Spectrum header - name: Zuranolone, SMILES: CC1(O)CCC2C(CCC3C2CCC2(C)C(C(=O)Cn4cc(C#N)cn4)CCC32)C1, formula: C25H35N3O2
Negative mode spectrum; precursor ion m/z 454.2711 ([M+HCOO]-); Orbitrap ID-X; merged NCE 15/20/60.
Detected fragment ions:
strong (>30%): 408.2640 [C25H34N3O2-]
medium (5-30%): 106.0404 [C5H4N3-]
weak (<5%): 65.0140 [C3HN2-] 381.2533 [C24H33N2O2-] 106.0167 [C5H2N2O-]
